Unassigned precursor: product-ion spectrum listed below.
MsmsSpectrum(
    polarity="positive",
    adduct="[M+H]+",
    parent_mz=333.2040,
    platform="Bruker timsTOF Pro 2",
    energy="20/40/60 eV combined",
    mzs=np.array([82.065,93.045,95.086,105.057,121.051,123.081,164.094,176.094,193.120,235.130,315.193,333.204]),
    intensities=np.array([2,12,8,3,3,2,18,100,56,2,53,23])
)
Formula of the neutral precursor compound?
C16H24N6O2
Elucidated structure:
CN(C)c1ccc2nnc(CNC(=O)CC3(O)CCCCC3)n2n1
What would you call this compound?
N-{[6-(dimethylamino)-[1,2,4]triazolo[4,3-b]pyridazin-3-yl]methyl}-2-(1-hydroxycyclohexyl)acetamide
